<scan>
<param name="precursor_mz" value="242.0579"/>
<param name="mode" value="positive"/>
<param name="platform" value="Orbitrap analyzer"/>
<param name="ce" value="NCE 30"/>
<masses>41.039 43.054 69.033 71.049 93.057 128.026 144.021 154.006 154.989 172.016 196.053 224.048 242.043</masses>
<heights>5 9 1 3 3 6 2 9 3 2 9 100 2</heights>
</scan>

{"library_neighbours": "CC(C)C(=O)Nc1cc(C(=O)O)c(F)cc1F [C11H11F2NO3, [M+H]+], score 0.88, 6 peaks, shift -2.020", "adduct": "[M+H]+", "formula": "C11H12ClNO3", "precursor_ion": "C11H13ClNO3+", "fragments": "224.048 C11H11ClNO2+, 196.053 C10H11ClNO+, 154.989 C7H4ClO2+, 154.006 C7H5ClNO+, 128.026 C6H7ClN+, 93.057 C6H7N+, 43.054 C3H7+, 41.039 C3H5+", "groups": "carboxylic acid; amide; benzene ring; aryl chloride", "smiles": "CC(C)C(=O)Nc1ccc(Cl)c(C(=O)O)c1"}
